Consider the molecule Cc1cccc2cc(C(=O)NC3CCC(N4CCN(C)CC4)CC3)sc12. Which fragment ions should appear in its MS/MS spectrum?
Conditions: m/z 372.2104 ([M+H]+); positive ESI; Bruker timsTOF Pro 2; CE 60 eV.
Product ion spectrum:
79.0548|7.3 [C6H7+]  81.0705|9.1 [C6H9+]  101.1077|15.1 [C5H13N2+]  103.0547|5.6  134.0189|9.3 [C8H6S+]  147.0265|41.6 [C9H7S+]  149.0422|32.9 [C9H9S+]  175.0215|100.0 [C10H7OS+]
Collision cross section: 193.6
